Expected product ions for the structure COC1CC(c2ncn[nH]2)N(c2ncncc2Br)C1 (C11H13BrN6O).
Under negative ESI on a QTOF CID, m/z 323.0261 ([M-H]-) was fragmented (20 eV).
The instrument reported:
78.9186:893 92.0262:243 106.0403:563 138.0683:107 171.9513:999 211.0756:105 290.9995:252 323.0251:156
CCS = 164.0
